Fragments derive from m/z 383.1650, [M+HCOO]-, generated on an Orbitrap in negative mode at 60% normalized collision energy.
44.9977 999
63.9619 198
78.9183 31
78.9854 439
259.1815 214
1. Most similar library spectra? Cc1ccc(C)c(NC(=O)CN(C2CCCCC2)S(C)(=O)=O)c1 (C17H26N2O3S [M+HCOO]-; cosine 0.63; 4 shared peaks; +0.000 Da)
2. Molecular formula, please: C17H26N2O3S
3. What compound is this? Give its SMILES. CC(NC(=O)CN(C1CCCCC1)S(C)(=O)=O)c1ccccc1
